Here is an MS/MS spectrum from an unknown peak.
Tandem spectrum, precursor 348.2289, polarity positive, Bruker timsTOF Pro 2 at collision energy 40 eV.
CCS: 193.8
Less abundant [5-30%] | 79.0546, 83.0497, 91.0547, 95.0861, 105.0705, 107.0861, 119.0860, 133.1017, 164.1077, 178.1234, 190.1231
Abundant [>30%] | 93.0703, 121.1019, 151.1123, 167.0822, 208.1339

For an [M+H]+ ion, the uncharged species has mass 348.2289 - 1.0073 = 347.2216 Da.
10 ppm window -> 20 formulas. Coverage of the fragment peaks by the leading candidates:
C12H29N9OS +0.1 ppm, 97%
C19H29N3O3 +2.1 ppm, 100%
C13H30N7O2P +5.1 ppm, 97%
C12H26FN9O2 +6.5 ppm, 97%
C15H25N9O +9.8 ppm, 90%
The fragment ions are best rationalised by C19H29N3O3 (delta +2.1 ppm, RDBE 7).
The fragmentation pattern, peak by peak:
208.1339 C12H18NO2+, loss of C7H12N2O
167.0822 C8H11N2O2+, loss of C11H19NO
164.1077 C10H14NO+, loss of C9H16N2O2
151.1123 C10H15O+, loss of C9H15N3O2
133.1017 C10H13+, loss of C9H17N3O3
121.1019 C9H13+, loss of C10H17N3O3
107.0861 C8H11+, loss of C11H19N3O3
93.0703 C7H9+, loss of C12H21N3O3
79.0546 C6H7+, loss of C13H23N3O3
Fragment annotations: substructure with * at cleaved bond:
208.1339 *C(=O)N1CC2(CCOCC2)C2CCCC21
167.0822 *C(=O)NCc1cnc(CCC)o1
151.1123 *C1CCCC1C1(*)CCOCC1
Everything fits CCCc1ncc(CNC(=O)N2CC3(CCOCC3)C3CCCC32)o1, a C19H29N3O3 molecule.
